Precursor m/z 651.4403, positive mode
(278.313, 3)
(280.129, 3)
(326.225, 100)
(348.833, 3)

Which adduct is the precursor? [2M+H]+
Empirical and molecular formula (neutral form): C20H27N3O
Rings/DBs: 9
Instrument: Bruker timsTOF Pro 2
Which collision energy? 20 eV
CCS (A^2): 254.7
